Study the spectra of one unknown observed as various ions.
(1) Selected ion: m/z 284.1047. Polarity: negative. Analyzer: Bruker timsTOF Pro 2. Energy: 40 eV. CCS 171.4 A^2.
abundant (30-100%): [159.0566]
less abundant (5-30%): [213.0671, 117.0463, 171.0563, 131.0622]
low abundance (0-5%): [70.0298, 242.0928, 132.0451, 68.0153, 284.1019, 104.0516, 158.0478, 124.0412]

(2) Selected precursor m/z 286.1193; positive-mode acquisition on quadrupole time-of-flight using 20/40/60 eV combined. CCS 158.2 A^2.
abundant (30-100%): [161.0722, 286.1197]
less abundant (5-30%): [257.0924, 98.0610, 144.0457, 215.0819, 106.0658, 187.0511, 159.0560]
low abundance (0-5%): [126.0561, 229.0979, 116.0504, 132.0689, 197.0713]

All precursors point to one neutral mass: 285.1120 from 284.1047 as [M-H]-; 285.1120 from 286.1193 as [M+H]+.
{"formula": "C15H15N3O3", "fragments": "from the [M-H]- precursor, 213.0671 C12H9N2O2-, 171.0563 C10H7N2O-, 159.0566 C9H7N2O-, 131.0622 C8H7N2-, 70.0298 C3H4NO-", "smiles": "O=C1CCC(C(=O)Nc2cccc(-c3ncco3)c2)CN1"}
